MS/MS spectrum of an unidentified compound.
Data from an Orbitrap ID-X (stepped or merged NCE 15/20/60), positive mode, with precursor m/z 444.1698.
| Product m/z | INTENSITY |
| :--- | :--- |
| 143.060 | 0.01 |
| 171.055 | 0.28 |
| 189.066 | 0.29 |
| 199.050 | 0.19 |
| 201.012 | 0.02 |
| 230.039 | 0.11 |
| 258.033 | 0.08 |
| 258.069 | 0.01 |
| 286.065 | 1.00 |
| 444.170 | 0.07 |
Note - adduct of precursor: [M+H]+. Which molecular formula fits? C21H25N5O4S. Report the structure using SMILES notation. CCOC(=O)N1CCN(C(=O)CSc2nc3c([nH]c4ccccc43)c(=O)n2CC)CC1.
